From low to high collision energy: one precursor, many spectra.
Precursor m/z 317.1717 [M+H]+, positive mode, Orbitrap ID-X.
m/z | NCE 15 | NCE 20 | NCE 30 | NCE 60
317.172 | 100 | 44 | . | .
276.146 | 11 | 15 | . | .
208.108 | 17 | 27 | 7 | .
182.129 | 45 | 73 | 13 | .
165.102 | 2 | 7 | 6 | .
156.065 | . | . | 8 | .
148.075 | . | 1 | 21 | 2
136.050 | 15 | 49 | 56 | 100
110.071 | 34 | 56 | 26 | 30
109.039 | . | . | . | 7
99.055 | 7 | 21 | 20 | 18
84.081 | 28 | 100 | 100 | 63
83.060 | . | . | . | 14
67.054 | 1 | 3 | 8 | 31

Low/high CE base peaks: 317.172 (C15H21N6O2+) / 136.050 (C6H6N3O+).
Question: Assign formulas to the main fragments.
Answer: 208.108 C10H14N3O2+, 182.129 C9H16N3O+, 148.075 C9H10NO+, 136.050 C6H6N3O+, 110.071 C5H8N3+, 99.055 C4H7N2O+, 84.081 C5H10N+, 83.060 C4H7N2+
Question: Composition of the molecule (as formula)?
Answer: C15H20N6O2
Question: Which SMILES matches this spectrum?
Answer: Cc1ncc(NC(=O)NC2CCCC2Oc2cnn(C)c2)cn1
